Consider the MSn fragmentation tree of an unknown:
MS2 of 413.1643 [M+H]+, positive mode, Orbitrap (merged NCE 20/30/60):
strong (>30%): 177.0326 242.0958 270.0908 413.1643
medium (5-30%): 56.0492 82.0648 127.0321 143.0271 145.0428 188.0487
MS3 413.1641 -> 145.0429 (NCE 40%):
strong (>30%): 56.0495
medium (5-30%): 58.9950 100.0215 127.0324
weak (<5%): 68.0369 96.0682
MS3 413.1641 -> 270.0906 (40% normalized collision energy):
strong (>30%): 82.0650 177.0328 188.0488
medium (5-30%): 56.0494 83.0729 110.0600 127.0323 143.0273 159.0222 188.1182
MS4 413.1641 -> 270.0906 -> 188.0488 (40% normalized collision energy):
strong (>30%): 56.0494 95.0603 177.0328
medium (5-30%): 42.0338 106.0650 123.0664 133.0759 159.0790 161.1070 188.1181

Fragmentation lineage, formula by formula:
C21H25N4O3S+ -(C16H16N2O2)-> C5H9N2OS+
C21H25N4O3S+ -(C10H9N)-> C11H16N3O3S+ -(C5H6O)-> C6H10N3O2S+
- What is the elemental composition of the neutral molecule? C21H24N4O3S
- Which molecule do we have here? 1-[(1-ETHYL-1H-IMIDAZOL-4-YL)SULFONYL]-N-(NAPHTHALEN-1-YL)PIPERIDINE-4-CARBOXAMIDE
- Propose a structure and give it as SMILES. CCn1cnc(S(=O)(=O)N2CCC(C(=O)Nc3cccc4ccccc34)CC2)c1
